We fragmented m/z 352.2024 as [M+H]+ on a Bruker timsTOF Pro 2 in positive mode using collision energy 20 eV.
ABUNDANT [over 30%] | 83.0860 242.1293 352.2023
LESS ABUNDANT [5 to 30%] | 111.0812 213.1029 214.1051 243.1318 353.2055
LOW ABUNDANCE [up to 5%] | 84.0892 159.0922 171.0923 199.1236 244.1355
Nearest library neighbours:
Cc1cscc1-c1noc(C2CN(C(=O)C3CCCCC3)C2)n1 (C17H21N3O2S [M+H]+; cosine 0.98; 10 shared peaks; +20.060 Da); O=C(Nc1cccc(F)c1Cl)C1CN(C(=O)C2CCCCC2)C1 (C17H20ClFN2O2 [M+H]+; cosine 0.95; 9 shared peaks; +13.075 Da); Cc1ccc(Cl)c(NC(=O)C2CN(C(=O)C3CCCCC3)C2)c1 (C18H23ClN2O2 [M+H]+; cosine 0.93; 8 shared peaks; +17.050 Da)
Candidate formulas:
C21H25N3O2 (+1.3 ppm), C18H29ClF3N (+3.0 ppm), C16H26ClN7 (+3.7 ppm); 32 CHNOPSFCl formulas within 10 ppm
Formula:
C21H25N3O2
Formula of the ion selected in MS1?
C21H26N3O2+
Molecular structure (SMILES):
O=C(C1CCCCC1)N1CC(c2nc(-c3ccc4c(c3)CCC4)no2)C1
